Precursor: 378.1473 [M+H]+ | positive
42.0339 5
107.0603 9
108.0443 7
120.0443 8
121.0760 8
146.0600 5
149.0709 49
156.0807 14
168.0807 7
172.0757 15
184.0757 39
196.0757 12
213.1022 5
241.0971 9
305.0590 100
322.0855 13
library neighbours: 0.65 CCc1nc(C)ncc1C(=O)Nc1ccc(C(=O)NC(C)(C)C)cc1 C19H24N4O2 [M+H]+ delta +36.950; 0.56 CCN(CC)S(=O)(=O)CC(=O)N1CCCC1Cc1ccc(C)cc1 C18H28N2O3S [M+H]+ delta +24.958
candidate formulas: C13H21ClF5N5 (-1.4 ppm), C18H23N3O4S (-2.4 ppm), C15H25Cl2N5O2 (+4.0 ppm), C17H21FN5O2P (-4.4 ppm); 51 CHNOPSFCl formulas within 5 ppm
formula: C18H23N3O4S
smiles: CCC(C)NS(=O)(=O)c1ccc(OCC(=O)NCc2ccncc2)cc1
instrument: Orbitrap ID-X
collision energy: NCE 45
